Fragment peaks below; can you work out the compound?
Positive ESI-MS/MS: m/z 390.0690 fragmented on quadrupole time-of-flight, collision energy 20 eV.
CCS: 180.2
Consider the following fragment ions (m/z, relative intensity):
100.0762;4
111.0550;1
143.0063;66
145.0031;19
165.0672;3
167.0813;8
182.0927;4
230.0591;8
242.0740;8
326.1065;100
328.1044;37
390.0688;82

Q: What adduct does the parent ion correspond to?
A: [M+H]+
Q: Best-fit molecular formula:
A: C15H17ClFN3O4S
Q: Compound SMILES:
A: Cc1noc(C2CCC(CNS(=O)(=O)Cc3cc(Cl)ccc3F)O2)n1
